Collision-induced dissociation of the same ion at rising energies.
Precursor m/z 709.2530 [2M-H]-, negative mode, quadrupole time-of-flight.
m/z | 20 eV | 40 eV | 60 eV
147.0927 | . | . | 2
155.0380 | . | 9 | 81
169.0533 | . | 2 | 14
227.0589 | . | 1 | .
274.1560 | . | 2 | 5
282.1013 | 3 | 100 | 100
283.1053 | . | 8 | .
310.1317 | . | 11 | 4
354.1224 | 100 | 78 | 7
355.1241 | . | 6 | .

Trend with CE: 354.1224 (C16H21ClN3O4-) dominant early, 282.1013 (C13H17ClN3O2-) dominant late.
1. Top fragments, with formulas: 354.1224 C16H21ClN3O4-, 282.1013 C13H17ClN3O2-, 155.0380 C7H8ClN2-
2. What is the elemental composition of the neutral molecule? C16H22ClN3O4
3. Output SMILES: CC(C)c1ncc(Cl)c(C(=O)N(CCC(=O)O)C2CCOCC2)n1
4. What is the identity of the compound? 3-{1-[5-chloro-2-(propan-2-yl)pyrimidin-4-yl]-N-(oxan-4-yl)formamido}propanoic acid
